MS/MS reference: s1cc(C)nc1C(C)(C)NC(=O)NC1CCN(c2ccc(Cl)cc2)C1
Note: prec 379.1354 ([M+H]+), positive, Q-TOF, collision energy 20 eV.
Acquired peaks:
379.135(21) "C18H24ClN4OS+", 240.090(4) "C11H15ClN3O+", 223.063(9) "C11H12ClN2O+", 197.084(24) "C10H14ClN2+", 183.059(28) "C8H11N2OS+", 157.080(32) "C7H13N2S+", 140.053(100) "C7H10NS+"
Collision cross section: 192.7
